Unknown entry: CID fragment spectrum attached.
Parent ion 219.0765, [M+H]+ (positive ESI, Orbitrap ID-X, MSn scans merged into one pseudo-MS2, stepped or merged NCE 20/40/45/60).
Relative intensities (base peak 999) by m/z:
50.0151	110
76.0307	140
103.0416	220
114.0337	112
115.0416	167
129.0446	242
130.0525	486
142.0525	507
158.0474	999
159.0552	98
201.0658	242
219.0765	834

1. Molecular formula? C11H10N2O3
2. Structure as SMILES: COc1ccc(-n2ccc(C(=O)O)n2)cc1
